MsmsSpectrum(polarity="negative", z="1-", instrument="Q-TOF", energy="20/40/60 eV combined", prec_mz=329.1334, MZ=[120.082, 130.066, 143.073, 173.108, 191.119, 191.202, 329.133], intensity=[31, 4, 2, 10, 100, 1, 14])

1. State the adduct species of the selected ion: [M-H]-
2. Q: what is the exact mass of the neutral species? 330.1402
3. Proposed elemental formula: C18H22N2O2S
4. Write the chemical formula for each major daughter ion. 191.119 C11H15N2O-; 173.108 C11H13N2-; 130.066 C9H8N-; 120.082 C8H10N-
5. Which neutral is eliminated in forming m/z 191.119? C7H6OS
6. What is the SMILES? c1ccc(C)c(NC(=O)CN(C)C(=O)CCc2cccs2)c1C
7. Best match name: N-{[(2,6-dimethylphenyl)carbamoyl]methyl}-N-methyl-3-(thiophen-2-yl)propanamide
